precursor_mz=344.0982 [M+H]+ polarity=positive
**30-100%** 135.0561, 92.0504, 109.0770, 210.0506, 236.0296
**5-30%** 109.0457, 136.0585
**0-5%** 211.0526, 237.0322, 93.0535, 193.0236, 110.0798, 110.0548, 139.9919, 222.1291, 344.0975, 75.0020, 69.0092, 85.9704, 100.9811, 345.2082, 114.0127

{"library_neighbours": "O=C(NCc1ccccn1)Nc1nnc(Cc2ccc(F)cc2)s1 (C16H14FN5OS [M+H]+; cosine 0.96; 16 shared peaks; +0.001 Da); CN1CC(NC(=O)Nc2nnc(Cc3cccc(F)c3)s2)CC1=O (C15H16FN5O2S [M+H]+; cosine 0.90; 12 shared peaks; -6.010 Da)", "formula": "C16H14FN5OS", "fragments": "236.0296 C10H7FN3OS+, 210.0506 C9H9FN3S+, 135.0561 C7H7N2O+", "smiles": "O=C(NCc1ccccn1)Nc1nnc(Cc2cccc(F)c2)s1", "instrument": "Bruker timsTOF Pro 2", "collision_energy": "20/40/60 eV combined", "ccs": "182.9"}
